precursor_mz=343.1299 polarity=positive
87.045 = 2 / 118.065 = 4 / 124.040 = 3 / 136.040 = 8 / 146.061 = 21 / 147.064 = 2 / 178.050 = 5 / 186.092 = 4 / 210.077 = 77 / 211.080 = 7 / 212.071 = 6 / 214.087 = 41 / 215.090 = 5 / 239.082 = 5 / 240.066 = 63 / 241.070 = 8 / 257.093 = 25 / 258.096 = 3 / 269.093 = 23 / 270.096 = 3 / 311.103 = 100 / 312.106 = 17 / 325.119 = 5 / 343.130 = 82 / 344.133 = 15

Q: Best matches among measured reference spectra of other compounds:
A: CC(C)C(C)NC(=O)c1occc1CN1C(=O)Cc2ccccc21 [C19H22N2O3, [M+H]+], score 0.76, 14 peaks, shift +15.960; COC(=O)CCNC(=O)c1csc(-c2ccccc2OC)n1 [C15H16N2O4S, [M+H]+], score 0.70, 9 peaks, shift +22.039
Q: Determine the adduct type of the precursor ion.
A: [M+H]+
Q: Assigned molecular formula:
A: C18H18N2O5
Q: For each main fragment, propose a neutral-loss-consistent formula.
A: 311.103 C17H15N2O4+, 240.066 C14H10NO3+, 210.077 C10H12NO4+
Q: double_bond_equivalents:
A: 11
Q: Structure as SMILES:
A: c12ccccc1N(Cc1ccoc1C(=O)NCCC(=O)OC)C(=O)C2
Q: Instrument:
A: Bruker timsTOF Pro 2
Q: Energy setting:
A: 20 eV
Q: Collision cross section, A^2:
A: 179.1
